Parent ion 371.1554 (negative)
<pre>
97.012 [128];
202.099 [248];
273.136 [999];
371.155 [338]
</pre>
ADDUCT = [M-H]-
NEUTRAL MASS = 372.1620
CANDIDATE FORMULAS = C19H24N4O2S (+1.8 ppm), C11H22F6N4O3 (+8.2 ppm), C17H23F3N4S (+8.4 ppm), C13H29N2O8P (-9.3 ppm); 83 CHNOPSFCl formulas within 10 ppm
FORMULA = C19H24N4O2S
FRAGMENTS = 273.136 C14H17N4O2-; 202.099 C11H12N3O-; 97.012 C5H5S-
GROUPS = amide, pyridine, piperidine, thiophene
SMILES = CCNC(=O)c1ccc(N2CCC(NC(=O)c3ccc(C)s3)CC2)nc1
NAME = N-ethyl-6-[4-(5-methylthiophene-2-amido)piperidin-1-yl]pyridine-3-carboxamide
INSTRUMENT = Bruker timsTOF Pro 2
COLLISION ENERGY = 20/40/60 eV combined
CCS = 205.4
